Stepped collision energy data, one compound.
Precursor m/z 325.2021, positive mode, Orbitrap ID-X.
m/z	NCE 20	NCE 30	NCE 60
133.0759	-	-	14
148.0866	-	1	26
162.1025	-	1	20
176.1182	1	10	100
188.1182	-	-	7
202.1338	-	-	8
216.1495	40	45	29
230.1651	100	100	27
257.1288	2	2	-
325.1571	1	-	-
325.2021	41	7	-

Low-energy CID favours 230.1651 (C14H20N3+), whereas high-energy CID favours 176.1182 (C10H14N3+).
adduct	[M+H]+
fragments	230.1651 C14H20N3+, 216.1495 C13H18N3+, 176.1182 C10H14N3+, 162.1025 C9H12N3+, 148.0866 C8H10N3+, 133.0759 C8H9N2+
formula	C19H24N4O
smiles	Cc1nc2c(c(N3CCCC(COc4ccncc4)C3)n1)CCC2
